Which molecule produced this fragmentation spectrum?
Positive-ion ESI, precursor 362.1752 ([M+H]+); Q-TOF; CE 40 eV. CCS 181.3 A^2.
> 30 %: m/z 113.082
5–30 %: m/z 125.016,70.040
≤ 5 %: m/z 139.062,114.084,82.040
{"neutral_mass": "361.1669", "precursor_ion": "C18H25ClN5O+", "fragments": "125.016 C7H6Cl+, 113.082 C4H9N4+, 82.040 C3H4N3+, 70.040 C2H4N3+", "formula": "C18H24ClN5O", "smiles": "CN(Cc1nnc[nH]1)C(=O)NC1CCCCCC1c1ccc(Cl)cc1", "name": "1-[2-(4-chlorophenyl)cycloheptyl]-3-methyl-3-[(4H-1,2,4-triazol-3-yl)methyl]urea"}
